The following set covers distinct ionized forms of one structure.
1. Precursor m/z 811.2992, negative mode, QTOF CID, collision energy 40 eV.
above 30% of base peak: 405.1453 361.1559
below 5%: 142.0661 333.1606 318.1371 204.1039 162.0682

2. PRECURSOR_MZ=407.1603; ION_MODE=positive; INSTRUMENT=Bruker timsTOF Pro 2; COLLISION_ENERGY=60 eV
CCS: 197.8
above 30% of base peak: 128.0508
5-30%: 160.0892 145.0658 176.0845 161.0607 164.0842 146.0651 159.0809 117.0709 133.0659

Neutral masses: 406.1532 from 811.2992 as [2M-H]-, 406.1530 from 407.1603 as [M+H]+.
What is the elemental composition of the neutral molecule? C23H22N2O5. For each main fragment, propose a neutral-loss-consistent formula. from the [M+H]+ precursor, 176.0845 C11H12O2+; 161.0607 C10H9O2+; 160.0892 C11H12O+; 145.0658 C10H9O+; 128.0508 C9H6N+. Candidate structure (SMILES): O=C(O)CC1c2cc(OC)c(OC)cc2CCN1C(=O)c1ccc2ccccc2n1.
